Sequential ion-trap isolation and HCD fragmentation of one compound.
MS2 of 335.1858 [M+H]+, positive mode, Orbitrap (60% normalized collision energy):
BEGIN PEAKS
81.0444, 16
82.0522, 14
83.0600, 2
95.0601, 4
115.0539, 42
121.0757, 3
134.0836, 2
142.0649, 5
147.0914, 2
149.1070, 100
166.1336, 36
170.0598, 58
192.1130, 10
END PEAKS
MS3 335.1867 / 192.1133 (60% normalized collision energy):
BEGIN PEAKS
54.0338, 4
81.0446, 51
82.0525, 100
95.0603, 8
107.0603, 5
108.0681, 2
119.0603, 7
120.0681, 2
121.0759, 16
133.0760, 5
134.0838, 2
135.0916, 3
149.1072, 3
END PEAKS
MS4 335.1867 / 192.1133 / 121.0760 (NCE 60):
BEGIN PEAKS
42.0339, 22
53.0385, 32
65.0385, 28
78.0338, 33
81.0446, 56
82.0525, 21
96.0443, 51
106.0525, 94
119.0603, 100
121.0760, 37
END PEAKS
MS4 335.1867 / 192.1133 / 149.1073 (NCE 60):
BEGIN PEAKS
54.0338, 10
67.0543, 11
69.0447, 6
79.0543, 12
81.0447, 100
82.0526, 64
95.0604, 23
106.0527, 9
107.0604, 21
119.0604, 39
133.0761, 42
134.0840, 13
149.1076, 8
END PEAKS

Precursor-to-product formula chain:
C20H23N4O+, minus C10H9N gives C10H14N3O+, minus C3H5NO gives C7H9N2+
C20H23N4O+, minus C10H9N gives C10H14N3O+, minus CHNO gives C9H13N2+
formula: C20H22N4O
smiles: O=C(c1ccc(-c2ccccc2)[nH]1)N1CCC(Cc2ncc[nH]2)CC1
